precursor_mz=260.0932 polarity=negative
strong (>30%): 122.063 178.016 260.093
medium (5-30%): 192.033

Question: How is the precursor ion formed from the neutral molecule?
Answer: [M-H]-
Question: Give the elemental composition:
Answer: C14H15NO4
Question: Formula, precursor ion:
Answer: C14H14NO4-
Question: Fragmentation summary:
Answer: 192.033 C9H6NO4-, 178.016 C8H4NO4-, 122.063 C7H8NO-
Question: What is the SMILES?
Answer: COc1cc(NC(=O)C2CC=CC2)ccc1C(=O)O
Question: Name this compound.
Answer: 4-(cyclopent-3-ene-1-amido)-2-methoxybenzoic acid
Question: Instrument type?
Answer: Bruker timsTOF Pro 2
Question: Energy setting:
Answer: 20 eV
Question: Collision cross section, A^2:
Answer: 181.7
